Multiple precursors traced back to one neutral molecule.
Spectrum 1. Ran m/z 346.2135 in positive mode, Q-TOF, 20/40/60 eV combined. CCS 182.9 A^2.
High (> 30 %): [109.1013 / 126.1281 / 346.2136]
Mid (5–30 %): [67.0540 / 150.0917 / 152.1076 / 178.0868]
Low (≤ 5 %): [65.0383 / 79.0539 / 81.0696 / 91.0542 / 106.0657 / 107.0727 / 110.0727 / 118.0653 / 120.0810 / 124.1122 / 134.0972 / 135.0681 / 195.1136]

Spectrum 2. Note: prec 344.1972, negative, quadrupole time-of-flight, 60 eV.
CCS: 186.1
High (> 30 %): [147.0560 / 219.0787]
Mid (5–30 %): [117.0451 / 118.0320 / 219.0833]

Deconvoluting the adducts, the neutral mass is 345.2062 from 346.2135 as [M+H]+; 345.2045 from 344.1972 as [M-H]-.
What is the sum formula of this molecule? C19H27N3O3. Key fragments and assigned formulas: from the [M-H]- precursor, 219.0787 C11H11N2O3-; 147.0560 C8H7N2O-; 117.0451 C7H5N2-. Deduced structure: COCC(=O)Nc1cccc(CNC(=O)N2CCCC3CCCC32)c1.
